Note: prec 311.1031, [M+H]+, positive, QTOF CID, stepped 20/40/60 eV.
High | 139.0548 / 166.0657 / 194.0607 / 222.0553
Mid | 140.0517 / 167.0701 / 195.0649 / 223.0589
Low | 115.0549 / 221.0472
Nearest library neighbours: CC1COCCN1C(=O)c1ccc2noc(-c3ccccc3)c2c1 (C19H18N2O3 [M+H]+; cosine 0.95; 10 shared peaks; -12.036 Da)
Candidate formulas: C17H14N2O4 (+1.5 ppm), C9H19Cl2F3N4 (+6.2 ppm), C8H17F3N2O7 (-9.6 ppm); 58 CHNOPSFCl formulas within 10 ppm
Predicted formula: C17H14N2O4
Present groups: ester; amide; methoxy; benzene ring
Proposed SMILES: COC(=O)CNC(=O)c1ccc2noc(-c3ccccc3)c2c1
Compound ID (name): methyl 2-[(3-phenyl-2,1-benzoxazol-5-yl)formamido]acetate
